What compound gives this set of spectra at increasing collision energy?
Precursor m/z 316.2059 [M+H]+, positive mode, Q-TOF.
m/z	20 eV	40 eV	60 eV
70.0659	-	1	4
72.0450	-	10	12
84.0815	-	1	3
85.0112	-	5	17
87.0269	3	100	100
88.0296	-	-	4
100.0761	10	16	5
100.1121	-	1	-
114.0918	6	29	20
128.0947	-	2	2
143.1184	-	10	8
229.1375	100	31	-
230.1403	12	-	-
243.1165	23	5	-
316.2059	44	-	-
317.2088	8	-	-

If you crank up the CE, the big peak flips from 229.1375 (C11H21N2OS+) to 87.0269 (C4H7S+).
- Which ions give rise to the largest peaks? 243.1165 C11H19N2O2S+, 229.1375 C11H21N2OS+, 143.1184 C7H15N2O+, 114.0918 C6H12NO+, 100.0761 C5H10NO+, 87.0269 C4H7S+, 85.0112 C4H5S+, 72.0450 C3H6NO+
- What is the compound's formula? C15H29N3O2S
- What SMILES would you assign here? CCN(CC)C(=O)N(CCN1CCOCC1)C1CCSC1
